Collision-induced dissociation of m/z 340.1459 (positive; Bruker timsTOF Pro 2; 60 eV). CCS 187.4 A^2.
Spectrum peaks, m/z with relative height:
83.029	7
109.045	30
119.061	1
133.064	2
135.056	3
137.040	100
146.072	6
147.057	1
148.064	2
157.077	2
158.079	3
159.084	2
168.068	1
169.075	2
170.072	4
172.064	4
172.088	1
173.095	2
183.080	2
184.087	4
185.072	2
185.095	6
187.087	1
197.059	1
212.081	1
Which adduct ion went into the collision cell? [M+H]+
Exact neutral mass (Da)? 339.1383
What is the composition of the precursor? C19H19FN3O2+
Annotated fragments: 184.087 C11H10N3+, 172.064 C10H8N2O+, 137.040 C8H6FO+, 109.045 C7H6F+
Any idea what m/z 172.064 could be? C10H8N2O+
The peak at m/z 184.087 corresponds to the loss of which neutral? C8H9FO2
Diagnostic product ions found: 109.045 = fluorobenzyl
MolecularFormula: C19H18FN3O2
Sum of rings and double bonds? 12
Q: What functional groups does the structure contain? amide, benzene ring, imidazole, aryl fluoride
Annotated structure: C1COC(c2nc3cc(NC(=O)c4ccc(C)cc4F)ccc3[nH]2)C1
